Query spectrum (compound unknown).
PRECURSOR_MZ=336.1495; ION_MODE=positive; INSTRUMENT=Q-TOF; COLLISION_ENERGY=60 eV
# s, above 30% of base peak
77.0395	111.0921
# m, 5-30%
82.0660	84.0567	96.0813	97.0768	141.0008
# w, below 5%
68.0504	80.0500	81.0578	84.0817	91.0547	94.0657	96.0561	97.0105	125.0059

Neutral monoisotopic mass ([M+H]+): 336.1495 - 1.0073 = 335.1422 Da
Of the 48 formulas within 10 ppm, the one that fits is C15H21N5O2S (+1.9 ppm, RDBE 8).
Peak-by-peak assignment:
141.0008 C6H5O2S+, loss of C9H17N5
111.0921 C6H11N2+, loss of C9H11N3O2S
97.0768 C5H9N2+, loss of C10H13N3O2S
84.0567 C3H6N3+, loss of C12H16N2O2S
77.0395 C6H5+, loss of C9H17N5O2S; phenyl
Pieces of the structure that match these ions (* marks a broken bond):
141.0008 *S(=O)(=O)c1ccccc1
111.0921 *CN1CCC(N*)CC1
97.0768 *NC1CCN(*)CC1
84.0567 *c1cnnn1C
All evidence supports C15H21N5O2S with the connectivity C1CN(Cc2cnnn2C)CCC1NS(=O)(=O)c1ccccc1.
